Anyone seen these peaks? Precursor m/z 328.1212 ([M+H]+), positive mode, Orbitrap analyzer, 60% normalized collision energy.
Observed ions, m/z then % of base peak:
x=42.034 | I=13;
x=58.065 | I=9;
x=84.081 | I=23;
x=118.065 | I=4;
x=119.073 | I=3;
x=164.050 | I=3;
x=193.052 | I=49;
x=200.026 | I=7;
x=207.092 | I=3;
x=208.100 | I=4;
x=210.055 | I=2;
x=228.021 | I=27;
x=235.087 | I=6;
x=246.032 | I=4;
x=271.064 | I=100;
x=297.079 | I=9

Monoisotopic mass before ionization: 327.1138
List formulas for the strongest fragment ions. 297.079 C17H14ClN2O+, 271.064 C15H12ClN2O+, 228.021 C13H7ClNO+, 200.026 C12H7ClN+, 193.052 C10H10ClN2+, 84.081 C5H10N+, 58.065 C3H8N+, 42.034 C2H4N+
Q: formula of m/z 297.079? C17H14ClN2O+
Molecular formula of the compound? C18H18ClN3O
Suggested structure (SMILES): CN1CCN(C2=Nc3ccccc3Oc3ccc(Cl)cc32)CC1
Which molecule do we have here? loxapine
